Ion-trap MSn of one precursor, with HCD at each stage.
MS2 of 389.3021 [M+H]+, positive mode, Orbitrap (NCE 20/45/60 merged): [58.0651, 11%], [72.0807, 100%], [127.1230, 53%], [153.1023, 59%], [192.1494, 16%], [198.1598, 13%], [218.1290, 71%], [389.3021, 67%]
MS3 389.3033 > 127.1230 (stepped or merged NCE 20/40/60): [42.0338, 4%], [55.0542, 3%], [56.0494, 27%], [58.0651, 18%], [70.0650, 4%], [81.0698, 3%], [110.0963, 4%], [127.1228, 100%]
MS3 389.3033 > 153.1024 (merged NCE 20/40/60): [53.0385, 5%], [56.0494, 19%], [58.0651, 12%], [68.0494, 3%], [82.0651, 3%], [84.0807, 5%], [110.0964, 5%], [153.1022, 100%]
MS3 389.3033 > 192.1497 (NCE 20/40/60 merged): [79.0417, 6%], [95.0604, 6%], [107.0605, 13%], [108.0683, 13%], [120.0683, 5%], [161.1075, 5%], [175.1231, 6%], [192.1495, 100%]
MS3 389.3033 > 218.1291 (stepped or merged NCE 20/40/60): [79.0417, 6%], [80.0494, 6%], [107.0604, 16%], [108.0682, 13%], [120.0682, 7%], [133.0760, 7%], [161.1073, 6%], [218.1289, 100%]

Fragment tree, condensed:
C21H37N6O+ -(C14H22N4O)-> C7H15N2+
C21H37N6O+ -(C13H24N4)-> C8H13N2O+
C21H37N6O+ -(C10H19N3O)-> C11H18N3+
C21H37N6O+ -(C9H21N3)-> C12H16N3O+
formula	C21H36N6O
smiles	CN(C)CCN1CCC(NC(=O)NCC2CCN(c3ccncc3)CC2)CC1
